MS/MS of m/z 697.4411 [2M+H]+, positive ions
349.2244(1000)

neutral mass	348.2161
formula	C18H28N4O3
fragments	349.2244 C18H29N4O3+
instrument	Bruker timsTOF Pro 2
collision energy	20 eV
ccs	268.5
